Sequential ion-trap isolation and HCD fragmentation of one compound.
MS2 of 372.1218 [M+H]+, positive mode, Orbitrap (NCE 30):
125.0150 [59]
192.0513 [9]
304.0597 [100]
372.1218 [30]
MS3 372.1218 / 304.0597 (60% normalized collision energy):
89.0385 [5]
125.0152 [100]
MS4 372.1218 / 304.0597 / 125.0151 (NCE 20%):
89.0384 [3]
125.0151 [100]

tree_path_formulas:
C18H19ClN5O2+, minus C5H8 gives C13H11ClN5O2+, minus C6H5N5O2 gives C7H6Cl+
1. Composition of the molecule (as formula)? C18H18ClN5O2
2. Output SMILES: O=c1[nH]c2nc(NCc3ccccc3Cl)ncc2c(=O)n1C1CCCC1
